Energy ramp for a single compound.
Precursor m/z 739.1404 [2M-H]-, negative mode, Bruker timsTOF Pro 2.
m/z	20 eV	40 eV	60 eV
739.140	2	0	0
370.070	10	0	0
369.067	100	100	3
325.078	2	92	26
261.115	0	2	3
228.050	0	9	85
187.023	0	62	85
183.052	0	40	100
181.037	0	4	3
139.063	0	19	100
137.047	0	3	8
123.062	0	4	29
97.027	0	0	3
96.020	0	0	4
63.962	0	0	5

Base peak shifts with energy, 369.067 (C14H14FN4O5S-) first, then 183.052 (C6H7N4O3-) at the top of the ramp.
Fragmentation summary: 369.067 C14H14FN4O5S-, 325.078 C13H14FN4O3S-, 228.050 C10H11FNO2S-, 183.052 C6H7N4O3-, 139.063 C5H7N4O-, 123.062 C8H8F-
Molecular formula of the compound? C14H15FN4O5S
Give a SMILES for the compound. O=c1[nH]nc2n1CC(C(=O)O)N(S(=O)(=O)Cc1ccc(C)c(F)c1)C2
